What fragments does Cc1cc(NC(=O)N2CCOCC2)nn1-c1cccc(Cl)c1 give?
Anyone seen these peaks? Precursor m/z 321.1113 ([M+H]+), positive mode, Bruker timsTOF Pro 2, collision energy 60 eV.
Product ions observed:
130.064(100%)
164.027(84%)
131.073(58%)
165.024(53%)
155.062(44%)
234.044(39%)
88.076(28%)
111.000(28%)
